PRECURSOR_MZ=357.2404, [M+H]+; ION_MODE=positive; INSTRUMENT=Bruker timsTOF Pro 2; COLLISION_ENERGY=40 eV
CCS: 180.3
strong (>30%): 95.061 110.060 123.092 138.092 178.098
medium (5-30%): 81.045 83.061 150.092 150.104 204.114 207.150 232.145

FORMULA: C19H28N6O
SMILES: CC(CCn1cccn1)NC1CCC(=O)N(C2CC2)C1c1nccn1C
